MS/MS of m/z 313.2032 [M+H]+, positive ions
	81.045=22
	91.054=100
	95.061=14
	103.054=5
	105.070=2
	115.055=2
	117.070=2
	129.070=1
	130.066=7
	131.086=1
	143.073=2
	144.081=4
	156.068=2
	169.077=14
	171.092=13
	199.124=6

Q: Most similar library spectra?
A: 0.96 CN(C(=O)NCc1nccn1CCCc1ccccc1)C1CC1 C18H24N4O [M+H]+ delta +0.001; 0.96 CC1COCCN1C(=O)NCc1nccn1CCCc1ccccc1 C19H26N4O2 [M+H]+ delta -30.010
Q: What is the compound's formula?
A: C18H24N4O
Q: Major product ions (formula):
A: 199.124 C13H15N2+; 103.054 C8H7+; 95.061 C5H7N2+; 91.054 C7H7+; 81.045 C4H5N2+
Q: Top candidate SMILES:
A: O=C(NCc1nccn1CCCc1ccccc1)N1CCCC1
Q: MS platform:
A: Bruker timsTOF Pro 2
Q: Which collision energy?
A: 60 eV
